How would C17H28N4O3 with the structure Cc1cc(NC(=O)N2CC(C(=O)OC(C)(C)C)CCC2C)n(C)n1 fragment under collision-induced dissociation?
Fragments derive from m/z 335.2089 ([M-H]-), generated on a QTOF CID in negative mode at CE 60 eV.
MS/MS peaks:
m/z=95.048 i=100
m/z=110.071 i=70
m/z=142.088 i=19
m/z=108.055 i=10
Collision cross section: 212.2
